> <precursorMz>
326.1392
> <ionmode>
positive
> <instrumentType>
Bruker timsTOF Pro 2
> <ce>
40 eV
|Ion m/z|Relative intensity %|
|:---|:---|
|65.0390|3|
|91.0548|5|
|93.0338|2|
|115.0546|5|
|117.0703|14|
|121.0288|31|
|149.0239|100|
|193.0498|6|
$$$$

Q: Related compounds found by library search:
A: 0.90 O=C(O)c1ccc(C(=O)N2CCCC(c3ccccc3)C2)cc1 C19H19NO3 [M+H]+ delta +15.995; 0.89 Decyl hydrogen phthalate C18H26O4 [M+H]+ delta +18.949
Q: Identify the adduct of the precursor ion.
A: [M+H]+
Q: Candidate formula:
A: C19H19NO4
Q: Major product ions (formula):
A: 193.0498 C10H9O4+; 149.0239 C8H5O3+; 121.0288 C7H5O2+; 117.0703 C9H9+; 91.0548 C7H7+
Q: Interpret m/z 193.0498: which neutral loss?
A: C9H11N
Q: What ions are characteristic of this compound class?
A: 91.0548 = benzyl/tropylium
Q: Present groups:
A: carboxylic acid, amide, benzene ring, morpholine
Q: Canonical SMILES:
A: O=C(O)c1cccc(C(=O)N2CCOC(Cc3ccccc3)C2)c1
